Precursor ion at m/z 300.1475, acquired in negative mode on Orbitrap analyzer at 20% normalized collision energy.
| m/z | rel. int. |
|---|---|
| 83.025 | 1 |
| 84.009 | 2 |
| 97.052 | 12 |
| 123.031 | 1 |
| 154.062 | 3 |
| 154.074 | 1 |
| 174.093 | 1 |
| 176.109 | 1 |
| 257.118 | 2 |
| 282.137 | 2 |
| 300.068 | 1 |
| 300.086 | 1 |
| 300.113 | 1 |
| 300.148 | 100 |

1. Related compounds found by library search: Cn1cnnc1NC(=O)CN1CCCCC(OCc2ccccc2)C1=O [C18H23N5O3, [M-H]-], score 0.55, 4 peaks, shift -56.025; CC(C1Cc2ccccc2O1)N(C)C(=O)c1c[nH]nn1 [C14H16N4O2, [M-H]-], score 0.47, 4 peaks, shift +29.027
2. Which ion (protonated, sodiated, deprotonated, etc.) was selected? [M-H]-
3. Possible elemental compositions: C10H22F3N5S (-0.1 ppm), C9H25Cl2N7 (-0.2 ppm), C13H24N3O3P (-2.5 ppm), C15H19N5O2 (+3.0 ppm), C11H24FNO7 (+3.6 ppm); 10 CHNOPSFCl formulas within 5 ppm
4. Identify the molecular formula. C15H19N5O2
5. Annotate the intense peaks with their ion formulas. 97.052 C3H5N4-
6. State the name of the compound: rac-(3R,4S)-3-benzyl-4-hydroxy-N-(1-methyl-1H-1,2,3-triazol-5-yl)pyrrolidine-1-carboxamide
7. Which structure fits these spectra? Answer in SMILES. Cn1nncc1NC(=O)N1CC(O)C(Cc2ccccc2)C1
